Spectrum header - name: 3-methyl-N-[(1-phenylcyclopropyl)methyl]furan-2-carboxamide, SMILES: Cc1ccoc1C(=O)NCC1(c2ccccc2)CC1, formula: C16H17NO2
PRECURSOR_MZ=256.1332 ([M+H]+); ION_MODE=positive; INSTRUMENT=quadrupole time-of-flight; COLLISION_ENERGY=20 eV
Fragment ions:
Peak m/z,Relative,Annotation
109.0286,1.00,C6H5O2+
126.0552,0.08,C6H8NO2+
131.0857,0.13,C10H11+
138.0555,0.02,C7H8NO2+
256.1336,0.21,C16H18NO2+
Collision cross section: 156.8
